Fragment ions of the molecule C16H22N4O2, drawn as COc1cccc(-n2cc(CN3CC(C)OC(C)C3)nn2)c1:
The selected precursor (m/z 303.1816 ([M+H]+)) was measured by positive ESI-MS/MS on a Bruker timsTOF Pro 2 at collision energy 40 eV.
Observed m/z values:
{77.0391=83 C6H5+; 80.0499=60 C5H6N+; 93.0576=52 C6H7N+; 98.0969=69 C6H12N+; 103.0544=152; 108.0809=74 C7H10N+; 110.0969=96 C7H12N+; 117.0577=999; 128.0498=132; 128.1073=562 C7H14NO+; 130.0655=433; 145.0524=808; 147.0681=69 C7H7N4+; 160.0759=284; 189.1029=94}
Ion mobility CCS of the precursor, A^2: 179.5
